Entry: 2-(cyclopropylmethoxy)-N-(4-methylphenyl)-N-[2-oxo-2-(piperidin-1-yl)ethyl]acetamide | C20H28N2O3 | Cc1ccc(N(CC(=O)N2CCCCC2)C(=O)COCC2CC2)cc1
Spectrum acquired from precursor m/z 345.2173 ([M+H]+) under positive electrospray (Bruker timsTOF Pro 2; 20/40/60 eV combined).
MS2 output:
30-100%:
120.081 [C8H10N+], 178.087 [C10H12NO2+], 206.082 [C11H12NO3+], 260.129 [C15H18NO3+]
5-30%:
86.097 [C5H12N+], 91.054 [C7H7+], 98.097 [C6H12N+], 134.097 [C9H12N+], 174.128 [C12H16N+], 232.134 [C14H18NO2+], 345.218 [C20H29N2O3+]
0-5%:
93.070 [C7H9+], 118.065 [C8H8N+], 132.081 [C9H10N+], 148.076 [C9H10NO+], 204.139 [C13H18NO+], 245.165 [C15H21N2O+], 273.160 [C16H21N2O2+], 291.171 [C16H23N2O3+]
